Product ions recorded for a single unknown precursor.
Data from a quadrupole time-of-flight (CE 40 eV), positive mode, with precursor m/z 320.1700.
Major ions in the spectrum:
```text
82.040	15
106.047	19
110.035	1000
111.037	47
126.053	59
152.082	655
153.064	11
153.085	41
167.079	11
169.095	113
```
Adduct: [M+H]+
Formula: C13H20F3N5O
Smiles: CCCn1cc(NC(=O)N2CCN(CC(F)(F)F)CC2)cn1
